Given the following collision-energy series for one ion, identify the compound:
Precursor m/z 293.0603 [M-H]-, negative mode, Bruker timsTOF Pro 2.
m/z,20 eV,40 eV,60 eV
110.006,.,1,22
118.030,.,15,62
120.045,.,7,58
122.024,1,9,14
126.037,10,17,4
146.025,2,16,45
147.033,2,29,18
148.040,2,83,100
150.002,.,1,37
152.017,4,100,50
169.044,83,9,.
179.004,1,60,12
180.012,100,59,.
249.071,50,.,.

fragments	249.071 C12H13N2O2S-; 169.044 C7H9N2OS-; 152.017 C7H6NOS-; 150.002 C7H4NOS-; 126.037 C6H8NS-; 122.024 C6H4NO2-; 110.006 C5H4NS-
formula	C13H14N2O4S
name	5-({[2-(propan-2-yl)-1,3-thiazol-5-yl]formamido}methyl)furan-2-carboxylic acid
smiles	CC(C)c1ncc(C(=O)NCc2ccc(C(=O)O)o2)s1
